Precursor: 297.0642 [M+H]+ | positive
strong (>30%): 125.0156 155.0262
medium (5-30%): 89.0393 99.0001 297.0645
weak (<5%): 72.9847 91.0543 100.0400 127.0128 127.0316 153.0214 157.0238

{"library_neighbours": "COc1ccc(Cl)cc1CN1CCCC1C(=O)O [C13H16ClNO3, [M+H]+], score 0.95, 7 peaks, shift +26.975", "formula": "C13H13ClN2O4", "fragments": "155.0262 C8H8ClO+, 125.0156 C7H6Cl+, 100.0400 C4H6NO2+, 99.0001 C5H4Cl+, 89.0393 C7H5+", "diagnostic_ions": "125.0156 = chlorobenzyl; 91.0543 = benzyl/tropylium", "rdbe": "8", "name": "N-[(4-chloro-2-methoxyphenyl)methyl]-2-methyl-3-oxo-2,3-dihydro-1,2-oxazole-5-carboxamide", "smiles": "Clc1ccc(CNC(=O)c2cc(=O)n(C)o2)c(OC)c1", "instrument": "Bruker timsTOF Pro 2", "collision_energy": "stepped 20/40/60 eV", "ccs": "176.4"}
